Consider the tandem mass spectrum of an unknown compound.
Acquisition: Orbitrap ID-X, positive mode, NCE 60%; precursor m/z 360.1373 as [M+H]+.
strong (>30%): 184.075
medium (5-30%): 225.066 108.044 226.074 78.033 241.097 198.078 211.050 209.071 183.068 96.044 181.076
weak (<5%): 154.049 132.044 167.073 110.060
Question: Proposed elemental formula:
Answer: C18H21N3O3S
Question: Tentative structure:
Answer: COc1cccnc1C(=O)Nc1cccc(CN=S2(=O)CCCC2)c1
